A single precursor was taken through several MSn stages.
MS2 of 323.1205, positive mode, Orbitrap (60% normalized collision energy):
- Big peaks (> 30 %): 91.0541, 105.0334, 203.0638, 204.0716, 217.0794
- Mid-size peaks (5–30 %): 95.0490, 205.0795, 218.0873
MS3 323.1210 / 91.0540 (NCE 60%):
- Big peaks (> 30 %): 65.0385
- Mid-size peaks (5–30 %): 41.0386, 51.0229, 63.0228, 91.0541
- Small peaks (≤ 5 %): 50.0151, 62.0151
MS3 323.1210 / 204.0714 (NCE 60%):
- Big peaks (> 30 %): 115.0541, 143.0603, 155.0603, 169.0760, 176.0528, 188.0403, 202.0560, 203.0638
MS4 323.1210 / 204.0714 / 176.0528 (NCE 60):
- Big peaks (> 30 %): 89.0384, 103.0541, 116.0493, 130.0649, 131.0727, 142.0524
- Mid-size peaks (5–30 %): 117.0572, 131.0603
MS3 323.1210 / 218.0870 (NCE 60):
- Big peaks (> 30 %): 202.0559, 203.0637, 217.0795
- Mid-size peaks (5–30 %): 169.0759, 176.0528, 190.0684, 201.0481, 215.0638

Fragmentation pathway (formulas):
C19H19N2OS+, minus C12H12N2OS gives C7H7+
C19H19N2OS+, minus C8H7O gives C11H12N2S+, minus CH2N gives C10H10NS+
C19H19N2OS+, minus C7H5O gives C12H14N2S+
Adduct: [M+H]+. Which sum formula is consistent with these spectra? C19H18N2OS. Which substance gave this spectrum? 1-methyl-3-[(2-oxo-2-phenylethyl)sulfanyl]-5,6,7,8-tetrahydro-4-isoquinolinecarbonitrile. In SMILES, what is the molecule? c1(C(=O)CSc2nc(C)c3c(c2C#N)CCCC3)ccccc1.
